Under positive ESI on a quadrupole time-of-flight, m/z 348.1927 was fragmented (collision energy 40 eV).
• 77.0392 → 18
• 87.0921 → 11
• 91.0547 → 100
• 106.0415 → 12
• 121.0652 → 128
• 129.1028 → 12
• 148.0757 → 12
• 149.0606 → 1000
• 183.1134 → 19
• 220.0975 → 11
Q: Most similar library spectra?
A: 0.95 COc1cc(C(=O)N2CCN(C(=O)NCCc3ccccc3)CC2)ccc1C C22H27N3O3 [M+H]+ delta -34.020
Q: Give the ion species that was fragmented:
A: [M+H]+
Q: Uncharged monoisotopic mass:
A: 347.1845
Q: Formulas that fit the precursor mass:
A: C9H27FN7O4P (+2.3 ppm), C18H25N3O4 (+2.6 ppm), C16H30FN3S2 (-3.2 ppm), C9H24F3N9S (+7.7 ppm); 35 CHNOPSFCl formulas within 10 ppm
Q: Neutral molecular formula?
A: C18H25N3O4
Q: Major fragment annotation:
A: 149.0606 C9H9O2+, 121.0652 C8H9O+, 91.0547 C7H7+
Q: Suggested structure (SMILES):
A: CC(=O)N1CCN(C(=O)CCNC(=O)c2ccc(C)c(OC)c2)CC1
